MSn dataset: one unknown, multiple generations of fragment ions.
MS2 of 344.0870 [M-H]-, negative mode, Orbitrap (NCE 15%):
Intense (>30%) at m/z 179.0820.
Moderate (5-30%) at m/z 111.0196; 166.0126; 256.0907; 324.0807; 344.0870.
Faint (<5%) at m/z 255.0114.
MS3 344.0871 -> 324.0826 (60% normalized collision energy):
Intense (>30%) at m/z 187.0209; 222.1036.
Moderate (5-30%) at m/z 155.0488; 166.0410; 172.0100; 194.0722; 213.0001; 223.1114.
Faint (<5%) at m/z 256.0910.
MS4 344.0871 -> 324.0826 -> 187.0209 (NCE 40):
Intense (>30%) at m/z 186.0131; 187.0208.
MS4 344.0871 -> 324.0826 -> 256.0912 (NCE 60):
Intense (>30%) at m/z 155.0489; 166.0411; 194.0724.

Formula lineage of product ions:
C17H15FN3O2S- -(FH)-> C17H14N3O2S- -(C3O2)-> C14H14N3S-
Q: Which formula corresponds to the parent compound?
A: C17H16FN3O2S
Q: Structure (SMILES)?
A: N#Cc1ccc(F)c(CSc2nc(O)cc(=O)n2C2CCCC2)c1
